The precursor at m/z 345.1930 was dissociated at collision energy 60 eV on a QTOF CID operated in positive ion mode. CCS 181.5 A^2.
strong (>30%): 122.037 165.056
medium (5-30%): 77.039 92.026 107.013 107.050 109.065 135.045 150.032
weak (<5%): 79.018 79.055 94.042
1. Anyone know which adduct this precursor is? [M+H]+
2. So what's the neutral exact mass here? 344.1848
3. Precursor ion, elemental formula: C18H25N4O3+
4. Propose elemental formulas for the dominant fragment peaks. 165.056 C9H9O3+; 135.045 C8H7O2+; 109.065 C7H9O+; 107.050 C7H7O+; 94.042 C4H4N3+; 92.026 C4H2N3+; 79.018 C5H3O+; 77.039 C6H5+
5. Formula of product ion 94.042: C4H4N3+
6. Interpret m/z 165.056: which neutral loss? C9H16N4
7. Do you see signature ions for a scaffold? 135.045 = methylenedioxybenzyl or methoxybenzoyl; 77.039 = phenyl
8. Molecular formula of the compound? C18H24N4O3
9. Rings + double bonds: 9
10. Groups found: amide; methoxy; benzene ring; piperidine
11. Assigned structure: CCn1cnnc1C1CCN(C(=O)c2ccc(OC)cc2OC)CC1
